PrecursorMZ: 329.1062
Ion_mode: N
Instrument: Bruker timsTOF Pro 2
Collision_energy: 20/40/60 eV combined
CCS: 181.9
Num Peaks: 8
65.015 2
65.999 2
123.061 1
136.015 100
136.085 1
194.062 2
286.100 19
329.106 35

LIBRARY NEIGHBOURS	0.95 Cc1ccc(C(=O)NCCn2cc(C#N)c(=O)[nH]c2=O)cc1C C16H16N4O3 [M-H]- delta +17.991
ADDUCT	[M-H]-
NEUTRAL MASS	330.1128
FORMULA	C16H15FN4O3
SMILES	Cc1cc(C(=O)NCCn2cc(C#N)c(=O)[nH]c2=O)cc(C)c1F
